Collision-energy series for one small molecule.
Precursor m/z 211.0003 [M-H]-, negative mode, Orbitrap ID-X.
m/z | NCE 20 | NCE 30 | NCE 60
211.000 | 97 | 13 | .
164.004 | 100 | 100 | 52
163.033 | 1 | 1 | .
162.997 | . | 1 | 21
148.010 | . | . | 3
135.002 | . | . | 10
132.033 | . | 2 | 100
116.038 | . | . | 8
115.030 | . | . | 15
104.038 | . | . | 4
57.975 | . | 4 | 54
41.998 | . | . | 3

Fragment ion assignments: 164.004 C7H4N2OS-, 162.997 C7H3N2OS-, 135.002 C6H3N2S-, 115.030 C7H3N2-, 57.975 CNS-. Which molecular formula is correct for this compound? C8H8N2OS2. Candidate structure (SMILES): c1cccc2c1[S+]([O-])N=C(SC)N2.
